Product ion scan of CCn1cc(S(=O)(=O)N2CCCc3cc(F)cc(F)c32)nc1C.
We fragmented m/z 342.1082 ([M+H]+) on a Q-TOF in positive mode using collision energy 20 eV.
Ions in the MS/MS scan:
157.044		7
168.063		7 [C9H8F2N+]
169.071		100
173.039		10
175.055		9
342.109		51 [C15H18F2N3O2S+]
